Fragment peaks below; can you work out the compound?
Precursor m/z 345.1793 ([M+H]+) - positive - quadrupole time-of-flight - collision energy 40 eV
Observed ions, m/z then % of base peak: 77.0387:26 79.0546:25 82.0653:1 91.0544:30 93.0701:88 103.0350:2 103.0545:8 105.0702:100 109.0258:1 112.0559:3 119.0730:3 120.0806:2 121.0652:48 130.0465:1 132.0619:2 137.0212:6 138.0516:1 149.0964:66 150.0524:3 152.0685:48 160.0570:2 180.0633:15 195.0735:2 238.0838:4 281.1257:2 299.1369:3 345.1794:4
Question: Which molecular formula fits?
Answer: C17H23F3N2O2
Question: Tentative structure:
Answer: CCOCc1ccc(CNC(=O)C2CN(C)CC2C(F)(F)F)cc1
Question: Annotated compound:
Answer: (3S,4S)-N-{[4-(ethoxymethyl)phenyl]methyl}-1-methyl-4-(trifluoromethyl)pyrrolidine-3-carboxamide
